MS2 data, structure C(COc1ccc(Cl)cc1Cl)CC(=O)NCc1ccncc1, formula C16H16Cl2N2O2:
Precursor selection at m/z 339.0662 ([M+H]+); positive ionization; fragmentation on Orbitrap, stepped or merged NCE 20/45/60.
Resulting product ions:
69.0332 2 "C4H5O+"; 80.0492 7 "C5H6N+"; 92.0492 10 "C6H6N+"; 93.0570 22 "C6H7N+"; 107.0601 63 "C6H7N2+"; 108.0679 8 "C6H8N2+"; 109.0757 4 "C6H9N2+"; 120.0441 31 "C7H6NO+"; 135.0551 5 "C7H7N2O+"; 150.0786 22 "C8H10N2O+"; 177.1022 8 "C10H13N2O+"; 339.0657 100 "C16H17Cl2N2O2+"
